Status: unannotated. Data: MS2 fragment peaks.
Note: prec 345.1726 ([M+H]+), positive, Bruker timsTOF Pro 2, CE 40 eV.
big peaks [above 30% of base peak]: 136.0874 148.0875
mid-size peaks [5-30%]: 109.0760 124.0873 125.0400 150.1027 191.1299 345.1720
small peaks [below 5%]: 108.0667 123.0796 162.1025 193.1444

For [M+H]+ the neutral molecule weighs 345.1726 - 1.0073 = 344.1653.
Mass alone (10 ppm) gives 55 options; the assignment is C18H21FN4O2, error +1.4 ppm, RDBE 10.
Proposed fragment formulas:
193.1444 C10H17N4+, loss of C8H5FO2
162.1025 C9H12N3+, loss of C9H10FNO2
150.1027 C8H12N3+, loss of C10H10FNO2
136.0874 C7H10N3+, loss of C11H12FNO2
125.0400 C7H6FO+, loss of C11H16N4O
124.0873 C6H10N3+, loss of C12H12FNO2
109.0760 C6H9N2+, loss of C12H13FN2O2
Annotation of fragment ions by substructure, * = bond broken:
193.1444 *N1CCN(c2nc(C)cnc2C)CC1
125.0400 *COc1ccc(F)cc1
124.0873 *N(*)c1nc(C)cnc1C
109.0760 *c1nc(C)cnc1C
So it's Cc1cnc(C)c(N2CCN(C(=O)COc3ccc(F)cc3)CC2)n1, which fits C18H21FN4O2.
